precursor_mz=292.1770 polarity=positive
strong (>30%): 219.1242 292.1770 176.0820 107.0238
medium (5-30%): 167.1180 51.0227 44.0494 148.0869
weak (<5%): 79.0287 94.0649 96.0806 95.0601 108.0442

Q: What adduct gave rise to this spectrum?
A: [M+H]+
Q: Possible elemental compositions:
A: C14H21N5O2 (+0.7 ppm), C14H29NOS2 (+2.3 ppm), C11H22FN5O3 (-3.2 ppm), C12H26N3O3P (-5.0 ppm); 5 CHNOPSFCl formulas within 5 ppm
Q: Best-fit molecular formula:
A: C14H21N5O2
Q: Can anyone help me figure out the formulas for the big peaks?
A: 219.1242 C11H15N4O+, 176.0820 C9H10N3O+, 167.1180 C9H15N2O+, 148.0869 C8H10N3+, 107.0238 C5H3N2O+, 79.0287 C4H3N2+, 51.0227 C4H3+, 44.0494 C2H6N+
Q: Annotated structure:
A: CN(C)C(=O)CN1CCC(NC(=O)c2ccnnc2)CC1
Q: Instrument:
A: Orbitrap ID-X
Q: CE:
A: merged NCE 20/30/60
